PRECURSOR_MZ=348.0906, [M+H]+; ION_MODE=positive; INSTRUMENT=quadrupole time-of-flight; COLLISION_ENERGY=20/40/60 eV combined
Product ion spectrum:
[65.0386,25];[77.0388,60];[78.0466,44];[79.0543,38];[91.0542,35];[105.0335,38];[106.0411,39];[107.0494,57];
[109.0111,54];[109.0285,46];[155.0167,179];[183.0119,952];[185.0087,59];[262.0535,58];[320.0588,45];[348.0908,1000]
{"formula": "C17H17NO5S", "groups": "amide, benzene ring", "smiles": "c1cc(C(=O)Nc2ccc3c(c2)OCCCO3)cc(S(C)(=O)=O)c1"}
